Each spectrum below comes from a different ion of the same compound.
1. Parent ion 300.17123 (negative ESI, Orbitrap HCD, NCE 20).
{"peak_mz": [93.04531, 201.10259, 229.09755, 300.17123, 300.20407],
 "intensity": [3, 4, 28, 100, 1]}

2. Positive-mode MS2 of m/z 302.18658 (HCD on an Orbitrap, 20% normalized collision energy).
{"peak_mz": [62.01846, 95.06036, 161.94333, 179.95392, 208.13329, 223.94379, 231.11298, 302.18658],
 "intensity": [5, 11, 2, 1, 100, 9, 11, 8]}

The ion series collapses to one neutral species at 301.1785 from 300.17123 as [M-H]-; 301.1793 from 302.18658 as [M+H]+.
Formula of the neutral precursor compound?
C17H23N3O2
Major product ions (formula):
from the [M+H]+ precursor, 231.11298 C13H15N2O2+, 208.13329 C12H18NO2+, 95.06036 C5H7N2+
Structural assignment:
O=C(Nc1ccncc1)C1CCCCC1C(=O)N1CCCC1
